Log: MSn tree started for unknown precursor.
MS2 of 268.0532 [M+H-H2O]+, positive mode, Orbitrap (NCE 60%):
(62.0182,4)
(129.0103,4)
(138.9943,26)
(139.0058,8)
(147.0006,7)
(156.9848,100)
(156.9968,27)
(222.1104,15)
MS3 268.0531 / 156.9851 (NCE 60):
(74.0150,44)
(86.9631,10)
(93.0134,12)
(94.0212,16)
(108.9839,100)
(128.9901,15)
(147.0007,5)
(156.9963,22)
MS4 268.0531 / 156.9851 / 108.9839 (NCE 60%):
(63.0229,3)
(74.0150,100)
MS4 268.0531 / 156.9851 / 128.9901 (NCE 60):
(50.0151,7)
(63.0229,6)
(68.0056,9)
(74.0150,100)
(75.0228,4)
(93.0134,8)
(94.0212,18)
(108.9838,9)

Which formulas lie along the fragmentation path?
C13H12ClFNO2+, minus C6H9NO gives C7H3ClFO+, minus CHFO gives C6H2Cl+
C13H12ClFNO2+, minus C6H9NO gives C7H3ClFO+, minus CO gives C6H3ClF+
- Formula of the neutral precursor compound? C13H13ClFNO3
- Write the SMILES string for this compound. O=C(O)C1CCCN(C(=O)c2c(F)cccc2Cl)C1
- Proposed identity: 1-(2-chloro-6-fluorobenzoyl)piperidine-3-carboxylic acid
